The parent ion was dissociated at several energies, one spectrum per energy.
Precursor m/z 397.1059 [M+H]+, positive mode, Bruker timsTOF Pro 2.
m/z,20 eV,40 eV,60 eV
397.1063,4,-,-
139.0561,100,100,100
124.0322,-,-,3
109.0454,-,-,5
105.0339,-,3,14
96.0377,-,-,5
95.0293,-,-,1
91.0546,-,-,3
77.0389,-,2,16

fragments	139.0561 C8H8FO+; 105.0339 C7H5O+; 77.0389 C6H5+
formula	C18H21FN2O3S2
smiles	COc1ccc(CSc2ccc(S(=O)(=O)N3CCCCC3)cn2)cc1F
